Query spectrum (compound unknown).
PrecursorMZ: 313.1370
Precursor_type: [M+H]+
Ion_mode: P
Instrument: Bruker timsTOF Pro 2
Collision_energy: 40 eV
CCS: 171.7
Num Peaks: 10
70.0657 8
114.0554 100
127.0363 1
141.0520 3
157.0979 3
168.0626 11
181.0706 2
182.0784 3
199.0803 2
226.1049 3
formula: C15H18F2N2O3
smiles: O=C1OCCN1CCN1CCOC(c2ccc(F)c(F)c2)C1
name: 3-{2-[2-(3,4-difluorophenyl)morpholin-4-yl]ethyl}-1,3-oxazolidin-2-one
